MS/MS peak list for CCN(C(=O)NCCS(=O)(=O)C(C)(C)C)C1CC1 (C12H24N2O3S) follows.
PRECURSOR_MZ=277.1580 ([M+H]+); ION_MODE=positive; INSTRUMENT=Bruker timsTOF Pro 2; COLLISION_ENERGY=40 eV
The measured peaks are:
intense	86.0968 [C5H12N+]
moderate	84.0445 [C4H6NO+] 112.0765 [C6H10NO+] 130.0870
faint	84.0813 [C5H10N+] 92.0168 [C2H6NOS+]
